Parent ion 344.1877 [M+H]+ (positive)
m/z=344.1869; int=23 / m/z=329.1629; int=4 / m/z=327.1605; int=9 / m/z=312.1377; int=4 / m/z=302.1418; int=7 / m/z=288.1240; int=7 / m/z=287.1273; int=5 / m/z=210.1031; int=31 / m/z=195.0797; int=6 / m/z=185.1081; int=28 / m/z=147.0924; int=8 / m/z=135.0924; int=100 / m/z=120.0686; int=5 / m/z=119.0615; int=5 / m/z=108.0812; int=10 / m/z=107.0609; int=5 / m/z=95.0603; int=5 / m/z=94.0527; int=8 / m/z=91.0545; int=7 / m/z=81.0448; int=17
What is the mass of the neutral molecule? 343.1797. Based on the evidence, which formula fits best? C21H21N5. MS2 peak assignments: 327.1605 C21H19N4+, 302.1418 C18H16N5+, 210.1031 C13H12N3+, 185.1081 C12H13N2+, 147.0924 C9H11N2+, 135.0924 C8H11N2+, 94.0527 C5H6N2+, 81.0448 C4H5N2+. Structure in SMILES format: c12ncn(C3CC3)c1CCN(c1c(C#N)cnc3c(C)cc(C)cc13)C2. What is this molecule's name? 4-{1-cyclopropyl-1H,4H,5H,6H,7H-imidazo[4,5-c]pyridin-5-yl}-6,8-dimethylquinoline-3-carbonitrile. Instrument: Bruker timsTOF Pro 2. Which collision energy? 40 eV. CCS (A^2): 185.8.
